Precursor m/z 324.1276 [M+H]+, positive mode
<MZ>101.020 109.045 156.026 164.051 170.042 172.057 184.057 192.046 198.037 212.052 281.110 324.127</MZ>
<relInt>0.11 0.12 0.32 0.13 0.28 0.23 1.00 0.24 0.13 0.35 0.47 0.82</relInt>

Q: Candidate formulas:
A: C16H19ClFN3O (+0.8 ppm), C14H15F2N5O2 (+2.9 ppm), C14H23F2NOS2 (+4.4 ppm), C15H24Cl2FNO (-4.9 ppm), C13H23ClFN3OS (-9.6 ppm); 44 CHNOPSFCl formulas within 10 ppm
Q: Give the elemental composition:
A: C14H15F2N5O2
Q: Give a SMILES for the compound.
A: CC(C)c1nnnn1CC(=O)N1CCOc2c(F)ccc(F)c21
Q: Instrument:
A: Bruker timsTOF Pro 2
Q: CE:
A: 20/40/60 eV combined
Q: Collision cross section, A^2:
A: 172.5
